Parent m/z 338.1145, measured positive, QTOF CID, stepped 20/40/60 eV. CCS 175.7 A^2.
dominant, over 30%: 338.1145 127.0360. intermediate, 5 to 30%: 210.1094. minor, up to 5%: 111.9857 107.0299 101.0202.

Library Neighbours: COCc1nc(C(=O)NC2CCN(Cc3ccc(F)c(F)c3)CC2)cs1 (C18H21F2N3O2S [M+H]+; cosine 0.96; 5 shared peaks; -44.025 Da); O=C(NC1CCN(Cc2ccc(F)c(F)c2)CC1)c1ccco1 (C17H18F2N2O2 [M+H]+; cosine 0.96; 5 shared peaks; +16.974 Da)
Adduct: [M+H]+
Neutral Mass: 337.1060
Candidate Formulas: C11H21ClN5O3P (+0.5 ppm), C21H14F3N (-1.8 ppm), C16H17F2N3OS (+3.5 ppm), C12H23ClF3NO2S (-5.3 ppm); 70 CHNOPSFCl formulas within 10 ppm
Formula: C16H17F2N3OS
Fragments: 210.1094 C12H14F2N+; 127.0360 C7H5F2+
Smiles: c1(F)ccc(CN2CCC(NC(=O)c3cscn3)CC2)cc1F
